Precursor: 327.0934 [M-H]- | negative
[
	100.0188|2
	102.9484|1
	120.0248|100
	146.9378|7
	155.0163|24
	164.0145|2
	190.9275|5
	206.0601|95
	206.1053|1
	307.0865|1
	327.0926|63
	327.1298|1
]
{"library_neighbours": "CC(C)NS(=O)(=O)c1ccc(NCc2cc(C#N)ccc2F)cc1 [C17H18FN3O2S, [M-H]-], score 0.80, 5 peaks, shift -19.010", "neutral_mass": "328.1012", "candidate_formulas": "C21H13FN2O (-1.6 ppm), C12H19ClF2N2O4 (+1.6 ppm), C10H18F2N4O4S (-3.1 ppm), C12H16N4O7 (-3.7 ppm); 34 CHNOPSFCl formulas within 5 ppm", "formula": "C21H13FN2O", "precursor_ion": "C21H12FN2O-", "smiles": "N#Cc1ccc(C(=O)Nc2ccc3c(c2)Cc2ccccc2-3)c(F)c1", "name": "4-cyano-N-(9H-fluoren-2-yl)-2-fluorobenzamide", "instrument": "Orbitrap ID-X", "collision_energy": "NCE 20"}
